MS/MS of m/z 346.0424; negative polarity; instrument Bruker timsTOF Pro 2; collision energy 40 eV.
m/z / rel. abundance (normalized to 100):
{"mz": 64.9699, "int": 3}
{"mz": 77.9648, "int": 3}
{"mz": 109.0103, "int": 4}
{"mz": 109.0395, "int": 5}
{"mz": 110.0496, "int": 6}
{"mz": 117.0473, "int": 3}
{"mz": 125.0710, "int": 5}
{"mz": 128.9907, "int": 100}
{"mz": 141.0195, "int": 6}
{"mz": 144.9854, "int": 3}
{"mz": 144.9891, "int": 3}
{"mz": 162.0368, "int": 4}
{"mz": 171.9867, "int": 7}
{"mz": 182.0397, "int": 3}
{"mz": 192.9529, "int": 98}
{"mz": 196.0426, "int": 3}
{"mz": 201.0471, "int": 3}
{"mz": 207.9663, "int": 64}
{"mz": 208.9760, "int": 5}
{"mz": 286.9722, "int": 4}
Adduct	[M-H]-
Fragments	286.9722 C10H5ClFN2O3S-, 192.9529 C6H3ClFO2S-, 128.9907 C6H3ClF-, 125.0710 C6H9N2O-, 109.0395 C5H5N2O-, 64.9699 HO2S-
Formula	C13H15ClFN3O3S
Rdbe	7
Groups	tertiary amine; sulfonamide; benzene ring; aryl fluoride; aryl chloride
Smiles	CN(C)Cc1nc(CNS(=O)(=O)c2ccc(F)cc2Cl)co1
Name	2-chloro-N-({2-[(dimethylamino)methyl]-1,3-oxazol-4-yl}methyl)-4-fluorobenzene-1-sulfonamide
